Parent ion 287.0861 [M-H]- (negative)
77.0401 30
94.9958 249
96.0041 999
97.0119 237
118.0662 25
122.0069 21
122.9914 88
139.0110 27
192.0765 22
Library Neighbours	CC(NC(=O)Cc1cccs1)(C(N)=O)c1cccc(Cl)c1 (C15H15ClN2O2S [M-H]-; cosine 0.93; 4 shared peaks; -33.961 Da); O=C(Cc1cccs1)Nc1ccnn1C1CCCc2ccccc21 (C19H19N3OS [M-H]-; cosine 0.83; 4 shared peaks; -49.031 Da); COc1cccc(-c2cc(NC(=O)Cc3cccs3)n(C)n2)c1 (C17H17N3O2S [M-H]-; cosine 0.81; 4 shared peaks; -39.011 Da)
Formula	C15H16N2O2S
Precursor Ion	C15H15N2O2S-
Groups	amide, benzene ring, thiophene
Smiles	CC(NC(=O)Cc1cccs1)(C(N)=O)c1ccccc1
Instrument	Bruker timsTOF Pro 2
Collision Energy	60 eV
Ccs	167.0
